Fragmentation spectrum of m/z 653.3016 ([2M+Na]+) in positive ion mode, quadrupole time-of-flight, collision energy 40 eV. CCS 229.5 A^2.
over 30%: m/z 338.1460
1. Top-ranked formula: C15H20F3N3O
